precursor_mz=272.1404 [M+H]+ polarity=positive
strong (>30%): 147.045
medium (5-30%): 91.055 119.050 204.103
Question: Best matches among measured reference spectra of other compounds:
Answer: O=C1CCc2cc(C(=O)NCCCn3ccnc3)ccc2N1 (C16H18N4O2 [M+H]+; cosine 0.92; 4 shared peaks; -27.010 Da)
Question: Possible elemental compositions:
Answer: C10H20F3N3S (+0.4 ppm), C15H17N3O2 (+3.9 ppm), C12H21N3O2S (-8.6 ppm), C8H14FN9O (+9.5 ppm); 19 CHNOPSFCl formulas within 10 ppm
Question: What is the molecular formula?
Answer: C15H17N3O2
Question: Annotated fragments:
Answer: 147.045 C9H7O2+; 119.050 C8H7O+; 91.055 C7H7+
Question: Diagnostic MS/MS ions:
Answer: 91.055 = benzyl/tropylium
Question: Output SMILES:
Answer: CC(Cn1cccn1)NC(=O)c1ccc2c(c1)CCO2
Question: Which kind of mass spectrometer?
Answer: Bruker timsTOF Pro 2
Question: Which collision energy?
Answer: 40 eV
